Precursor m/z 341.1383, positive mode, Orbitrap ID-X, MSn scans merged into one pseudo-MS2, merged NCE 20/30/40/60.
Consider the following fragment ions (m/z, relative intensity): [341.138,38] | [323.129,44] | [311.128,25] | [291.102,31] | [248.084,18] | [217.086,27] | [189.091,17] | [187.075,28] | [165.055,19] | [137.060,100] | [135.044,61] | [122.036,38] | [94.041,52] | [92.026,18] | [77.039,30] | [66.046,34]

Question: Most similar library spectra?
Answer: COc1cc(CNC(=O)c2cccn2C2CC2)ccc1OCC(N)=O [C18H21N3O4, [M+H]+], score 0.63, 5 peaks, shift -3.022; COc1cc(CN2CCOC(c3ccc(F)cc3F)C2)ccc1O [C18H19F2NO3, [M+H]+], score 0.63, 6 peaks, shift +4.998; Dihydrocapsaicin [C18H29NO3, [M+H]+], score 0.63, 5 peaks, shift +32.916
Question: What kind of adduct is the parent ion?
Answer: [M+H-H2O]+
Question: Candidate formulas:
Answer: C20H22O6 (-0.1 ppm), C17H14N10 (+3.6 ppm), C12H20FN8O2P (-4.2 ppm); 41 CHNOPSFCl formulas within 5 ppm
Question: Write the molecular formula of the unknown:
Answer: C20H22O6
Question: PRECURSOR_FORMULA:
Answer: C20H21O5+
Question: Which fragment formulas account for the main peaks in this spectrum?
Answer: 323.129 C20H19O4+, 137.060 C8H9O2+, 135.044 C8H7O2+, 122.036 C7H6O2+, 94.041 C6H6O+
Question: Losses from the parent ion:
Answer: H2O (water) to 323.129
Question: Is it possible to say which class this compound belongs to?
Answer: Lipids and lipid-like molecules > Fatty Acyls > Fatty acid esters
Question: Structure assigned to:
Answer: Deoxypumilin
Question: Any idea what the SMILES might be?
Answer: O=C1C=C(C)C2C1=C(C)C(OC(=O)C(C)=CC)C(O)C1C(=C)C(=O)OC21
Question: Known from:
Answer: Blainvillea acmella
